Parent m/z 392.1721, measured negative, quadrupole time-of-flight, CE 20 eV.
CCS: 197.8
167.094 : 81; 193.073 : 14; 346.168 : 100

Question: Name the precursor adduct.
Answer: [M+HCOO]-
Question: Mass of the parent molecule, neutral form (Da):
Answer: 347.1758
Question: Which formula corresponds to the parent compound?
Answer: C17H22FN5O2
Question: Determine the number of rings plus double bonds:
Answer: 9
Question: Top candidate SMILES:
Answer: CNC(=O)Cn1nc(NC(=O)NC(C)c2ccc(F)cc2C)cc1C
